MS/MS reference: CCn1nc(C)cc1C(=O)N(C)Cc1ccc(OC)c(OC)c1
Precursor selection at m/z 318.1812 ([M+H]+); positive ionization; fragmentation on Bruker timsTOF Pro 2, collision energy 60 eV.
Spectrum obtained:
77.039 = 13 C6H5+ | 78.046 = 6 C6H6+ | 79.054 = 13 C6H7+ | 80.062 = 7 C6H8+ | 89.038 = 7 C7H5+ | 90.047 = 15 C7H6+ | 91.054 = 16 C7H7+ | 105.034 = 13 C7H5O+ | 106.042 = 16 C5H4N3+ | 107.050 = 100 C7H7O+ | 109.040 = 24 C5H5N2O+ | 118.042 = 6 | 135.045 = 26 C8H7O2+ | 151.076 = 59 C9H11O2+.
Collision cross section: 174.3
